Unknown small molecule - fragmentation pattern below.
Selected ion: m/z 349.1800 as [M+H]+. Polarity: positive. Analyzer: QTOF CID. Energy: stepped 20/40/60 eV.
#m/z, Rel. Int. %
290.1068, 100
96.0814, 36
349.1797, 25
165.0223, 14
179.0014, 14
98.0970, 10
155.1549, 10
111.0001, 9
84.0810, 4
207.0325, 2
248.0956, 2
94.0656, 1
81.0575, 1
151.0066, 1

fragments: 290.1068 C15H17ClN3O+, 179.0014 C8H4ClN2O+, 165.0223 C8H6ClN2+, 98.0970 C6H12N+, 96.0814 C6H10N+
diagnostic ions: 84.0810 = tetrahydropyridinium (piperidine type)
formula: C18H25ClN4O
rdbe: 8
smiles: CC(C)NC1CCCN(CCc2nc(-c3cccc(Cl)c3)no2)C1
name: 1-{2-[3-(3-chlorophenyl)-1,2,4-oxadiazol-5-yl]ethyl}-N-(propan-2-yl)piperidin-3-amine
